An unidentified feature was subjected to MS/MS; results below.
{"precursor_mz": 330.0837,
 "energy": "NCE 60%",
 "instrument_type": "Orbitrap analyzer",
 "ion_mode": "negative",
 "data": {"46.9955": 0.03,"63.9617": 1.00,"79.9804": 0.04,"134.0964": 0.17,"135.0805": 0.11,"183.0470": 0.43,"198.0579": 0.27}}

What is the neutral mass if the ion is [M-H]-? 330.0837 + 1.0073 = 331.0910 Da.
For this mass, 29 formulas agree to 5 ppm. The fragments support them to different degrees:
C14H21NO4S2 -0.7 ppm, 100%
C12H15F2N5O2S -1.4 ppm, 100%
C8H22N5O3PS2 +2.4 ppm, 100%
C11H19F2NO6S +2.6 ppm, 100%
C9H16F3N5O3S -4.9 ppm, 100%
Result: C14H21NO4S2 (-0.7 ppm, RDBE 5). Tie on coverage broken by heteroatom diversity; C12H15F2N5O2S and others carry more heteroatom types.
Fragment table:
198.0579 C9H12NO2S-, loss of C5H8O2S
183.0470 C9H11O2S-, loss of C5H9NO2S
79.9804 H2NO2S-, loss of C14H18O2S
63.9617 O2S-, loss of C14H20NO2S
Cleaved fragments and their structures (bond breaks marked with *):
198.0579 *NS(=O)(=O)c1ccc(C(C)C)cc1
183.0470 *S(=O)(=O)c1ccc(C(C)C)cc1
79.9804 *NS(*)(=O)=O
Compound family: Organic acids and derivatives > Carboxylic acids and derivatives > Amino acids, peptides, and analogues
Output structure CSCCC(NS(=O)(=O)c1ccc(C(C)C)cc1)C(=O)O, formula C14H21NO4S2.
